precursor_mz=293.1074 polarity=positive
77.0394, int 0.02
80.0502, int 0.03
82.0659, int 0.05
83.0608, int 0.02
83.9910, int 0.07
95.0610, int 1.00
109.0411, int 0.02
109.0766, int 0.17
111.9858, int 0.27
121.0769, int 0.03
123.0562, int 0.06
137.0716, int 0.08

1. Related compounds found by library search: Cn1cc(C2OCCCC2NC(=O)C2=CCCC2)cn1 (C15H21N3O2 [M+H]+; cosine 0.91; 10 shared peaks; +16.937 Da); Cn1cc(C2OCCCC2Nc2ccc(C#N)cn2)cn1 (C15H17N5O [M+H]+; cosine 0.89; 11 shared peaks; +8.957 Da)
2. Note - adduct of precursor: [M+H]+
3. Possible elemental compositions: C13H16N4O2S (+2.5 ppm), C12H21ClN2O2S (-3.8 ppm), C11H18FN2O4P (+4.5 ppm), C10H20N4O2S2 (-9.1 ppm); 40 CHNOPSFCl formulas within 10 ppm
4. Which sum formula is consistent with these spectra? C13H16N4O2S
5. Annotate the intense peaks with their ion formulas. 137.0716 C7H9N2O+; 123.0562 C6H7N2O+; 111.9858 C4H2NOS+; 109.0766 C6H9N2+; 95.0610 C5H7N2+; 83.9910 C3H2NS+; 82.0659 C5H8N+
6. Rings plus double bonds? 8
7. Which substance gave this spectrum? N-[(2R,3S)-2-(1-methyl-1H-pyrazol-4-yl)oxan-3-yl]-1,3-thiazole-4-carboxamide
8. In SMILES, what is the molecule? Cn1cc(C2OCCCC2NC(=O)c2cscn2)cn1
9. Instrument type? Bruker timsTOF Pro 2
10. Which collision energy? 60 eV
11. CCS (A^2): 166.3
